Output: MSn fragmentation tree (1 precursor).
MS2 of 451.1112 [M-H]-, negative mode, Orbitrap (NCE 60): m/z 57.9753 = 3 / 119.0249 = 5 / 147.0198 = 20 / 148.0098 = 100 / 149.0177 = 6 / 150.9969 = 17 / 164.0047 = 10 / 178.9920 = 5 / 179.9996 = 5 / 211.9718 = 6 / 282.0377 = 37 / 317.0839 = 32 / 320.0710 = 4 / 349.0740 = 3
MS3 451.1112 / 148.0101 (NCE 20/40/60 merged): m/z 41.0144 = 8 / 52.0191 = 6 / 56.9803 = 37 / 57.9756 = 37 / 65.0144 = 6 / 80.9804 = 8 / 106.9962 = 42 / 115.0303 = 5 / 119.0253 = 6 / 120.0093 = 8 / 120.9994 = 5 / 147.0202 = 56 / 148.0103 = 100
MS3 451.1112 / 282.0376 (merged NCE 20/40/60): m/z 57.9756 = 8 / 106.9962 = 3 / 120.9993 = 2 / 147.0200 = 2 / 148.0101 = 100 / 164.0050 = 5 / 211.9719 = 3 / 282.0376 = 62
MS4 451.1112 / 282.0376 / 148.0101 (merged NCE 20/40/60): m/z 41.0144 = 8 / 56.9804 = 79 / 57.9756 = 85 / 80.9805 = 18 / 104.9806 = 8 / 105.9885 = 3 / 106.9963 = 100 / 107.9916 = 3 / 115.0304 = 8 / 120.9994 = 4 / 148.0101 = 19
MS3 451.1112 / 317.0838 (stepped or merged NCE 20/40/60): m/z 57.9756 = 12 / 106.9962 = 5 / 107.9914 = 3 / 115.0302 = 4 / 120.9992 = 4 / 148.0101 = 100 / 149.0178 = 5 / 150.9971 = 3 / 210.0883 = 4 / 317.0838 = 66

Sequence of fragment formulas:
C19H23N4O5S2-, minus C12H19N2O5S gives C7H4N2S-
C19H23N4O5S2-, minus C8H11NO3 gives C11H12N3O2S2-, minus C4H8NO2S gives C7H4N2S-
1. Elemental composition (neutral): C19H24N4O5S2
2. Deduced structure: COCCN1CC(C(=O)Nc2nc3ccc(S(=O)(=O)N4CCCC4)cc3s2)CC1=O
